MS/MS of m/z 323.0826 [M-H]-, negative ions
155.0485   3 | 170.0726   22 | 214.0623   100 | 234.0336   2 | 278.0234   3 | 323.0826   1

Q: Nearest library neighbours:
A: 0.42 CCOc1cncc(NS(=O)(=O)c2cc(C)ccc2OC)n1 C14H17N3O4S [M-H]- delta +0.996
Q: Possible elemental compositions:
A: C13H16N4O4S (+2.0 ppm), C16H18FO4P (-8.6 ppm), C10H17F5N2O2S (-9.9 ppm); 74 CHNOPSFCl formulas within 10 ppm
Q: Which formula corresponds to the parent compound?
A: C13H16N4O4S
Q: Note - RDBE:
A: 8
Q: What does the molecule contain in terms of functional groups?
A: carboxylic acid; aniline nitrogen; sulfonamide; benzene ring; pyrazole
Q: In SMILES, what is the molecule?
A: n1c(-c2ccc(NS(=O)(=O)N(C)C)cc2)c(C(=O)O)cn1C
Q: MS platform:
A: Bruker timsTOF Pro 2
Q: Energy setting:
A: 20 eV
Q: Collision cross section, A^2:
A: 190.6
